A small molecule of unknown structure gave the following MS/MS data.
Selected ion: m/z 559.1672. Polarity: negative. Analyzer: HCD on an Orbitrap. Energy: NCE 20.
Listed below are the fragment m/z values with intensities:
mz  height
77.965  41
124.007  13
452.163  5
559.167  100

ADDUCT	[M-H]-
PRECURSOR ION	C26H31N4O6S2-
FRAGMENTS	452.163 C24H26N3O4S-; 77.965 NO2S-
FORMULA	C26H32N4O6S2
RDBE	13
GROUPS	amide, methoxy, sulfonamide, benzene ring, thiazole
SMILES	CCNS(=O)(=O)NC(=O)c1csc(CN(CCCc2ccccc2)C(=O)c2cc(OC)c(C)c(OC)c2)n1
